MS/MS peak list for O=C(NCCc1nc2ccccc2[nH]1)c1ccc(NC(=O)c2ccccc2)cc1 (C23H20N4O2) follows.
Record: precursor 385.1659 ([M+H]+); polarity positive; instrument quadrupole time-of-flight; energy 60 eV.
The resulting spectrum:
mz,intensity,formula
77.040,31,C6H5+
92.050,13,C6H6N+
105.034,100,C7H5O+
121.030,14,
133.077,3,C8H9N2+
145.077,99,C9H9N2+
